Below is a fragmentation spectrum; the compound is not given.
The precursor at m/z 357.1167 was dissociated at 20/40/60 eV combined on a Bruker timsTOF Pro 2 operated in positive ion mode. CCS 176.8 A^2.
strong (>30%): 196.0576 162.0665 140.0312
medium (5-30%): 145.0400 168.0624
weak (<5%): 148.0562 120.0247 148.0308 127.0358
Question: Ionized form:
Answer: [M+H]+
Question: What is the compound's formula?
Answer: C18H14F2N4O2
Question: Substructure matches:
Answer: lactam; aniline nitrogen; benzene ring; pyrimidine; aryl fluoride
Question: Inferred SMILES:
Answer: O=C1CC(Nc2nc3ccccc3c(=O)[nH]2)CN1c1c(F)cccc1F
